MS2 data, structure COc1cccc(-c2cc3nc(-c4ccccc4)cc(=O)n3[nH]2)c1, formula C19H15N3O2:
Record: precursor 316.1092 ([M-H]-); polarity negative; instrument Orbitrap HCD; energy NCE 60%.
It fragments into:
**big peaks (over 30%)** 244.0758; 272.0707; 273.0880; 301.0846 [C18H11N3O2-]
**small peaks (up to 5%)** 115.0421; 143.0368; 245.0835
